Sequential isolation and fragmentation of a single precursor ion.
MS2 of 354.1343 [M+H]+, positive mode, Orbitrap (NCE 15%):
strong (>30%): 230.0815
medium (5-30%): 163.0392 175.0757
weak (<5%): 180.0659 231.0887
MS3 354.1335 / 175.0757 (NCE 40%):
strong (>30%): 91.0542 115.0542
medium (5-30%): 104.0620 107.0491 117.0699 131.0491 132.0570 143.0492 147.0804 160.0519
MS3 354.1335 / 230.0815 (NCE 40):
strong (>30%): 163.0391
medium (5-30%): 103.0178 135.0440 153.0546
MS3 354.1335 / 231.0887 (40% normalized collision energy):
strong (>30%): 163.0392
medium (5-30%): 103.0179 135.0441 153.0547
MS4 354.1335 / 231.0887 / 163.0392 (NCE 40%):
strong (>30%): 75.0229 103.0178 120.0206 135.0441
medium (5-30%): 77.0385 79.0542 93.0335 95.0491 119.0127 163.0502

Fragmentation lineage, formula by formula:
C20H20NO5+, minus C9H9NO3 gives C11H11O2+
C20H20NO5+, minus C7H8O2 gives C13H12NO3+
C20H20NO5+, minus C7H7O2 gives C13H13NO3+, minus C4H6N gives C9H7O3+
Q: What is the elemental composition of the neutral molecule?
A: C20H19NO5
Q: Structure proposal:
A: COC(=O)c1ccc(C(=O)NCC#CCOc2ccccc2OC)cc1
